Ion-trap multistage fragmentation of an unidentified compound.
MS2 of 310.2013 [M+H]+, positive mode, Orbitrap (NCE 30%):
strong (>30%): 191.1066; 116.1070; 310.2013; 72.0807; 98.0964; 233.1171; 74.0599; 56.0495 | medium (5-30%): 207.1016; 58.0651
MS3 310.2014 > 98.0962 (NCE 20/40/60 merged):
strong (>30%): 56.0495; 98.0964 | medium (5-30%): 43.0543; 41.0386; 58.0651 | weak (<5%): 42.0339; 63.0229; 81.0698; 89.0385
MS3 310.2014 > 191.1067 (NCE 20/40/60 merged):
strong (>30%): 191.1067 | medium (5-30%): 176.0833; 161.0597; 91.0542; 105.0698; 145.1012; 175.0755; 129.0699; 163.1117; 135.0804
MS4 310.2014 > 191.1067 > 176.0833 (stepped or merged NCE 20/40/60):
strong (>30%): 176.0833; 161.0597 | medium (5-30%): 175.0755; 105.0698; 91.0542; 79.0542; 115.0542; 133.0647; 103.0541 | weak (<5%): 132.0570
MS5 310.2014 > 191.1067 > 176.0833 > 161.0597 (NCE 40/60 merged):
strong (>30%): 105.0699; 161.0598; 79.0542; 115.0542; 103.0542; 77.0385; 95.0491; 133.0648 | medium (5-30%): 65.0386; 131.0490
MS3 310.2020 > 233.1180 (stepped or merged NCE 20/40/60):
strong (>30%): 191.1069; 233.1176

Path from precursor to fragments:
C17H28NO4+ -(C11H16O4)-> C6H12N+
C17H28NO4+ -(C5H13NO2)-> C12H15O2+ -(CH3)-> C11H12O2+ -(CH3)-> C10H9O2+
C17H28NO4+ -(C3H11NO)-> C14H17O3+
Formula: C17H27NO4
Class: Benzenoids > Phenol esters
Smiles: CC(=O)Oc1c(C)cc(OCC(O)CNC(C)C)c(C)c1C
Name: Metipranolol
